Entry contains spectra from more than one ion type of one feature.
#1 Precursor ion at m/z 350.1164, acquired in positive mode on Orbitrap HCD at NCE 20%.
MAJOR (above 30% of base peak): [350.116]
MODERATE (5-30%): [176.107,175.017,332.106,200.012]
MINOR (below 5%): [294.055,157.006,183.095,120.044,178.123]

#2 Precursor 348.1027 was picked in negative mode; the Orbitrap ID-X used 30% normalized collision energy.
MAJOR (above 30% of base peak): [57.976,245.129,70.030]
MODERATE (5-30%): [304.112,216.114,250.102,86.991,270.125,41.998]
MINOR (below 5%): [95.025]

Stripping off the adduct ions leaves 349.1091 from 350.1164 as [M+H]+; 349.1100 from 348.1027 as [M-H]-.
{"formula": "C16H19N3O4S", "fragments": "from the [M+H]+ precursor, 332.106 C16H18N3O3S+, 294.055 C12H12N3O4S+, 200.012 C6H6N3O3S+, 176.107 C11H14NO+, 175.017 C5H7N2O3S+", "smiles": "CCCCOc1ccc(C=NNC2=NC(=O)C(CC(=O)O)S2)cc1"}
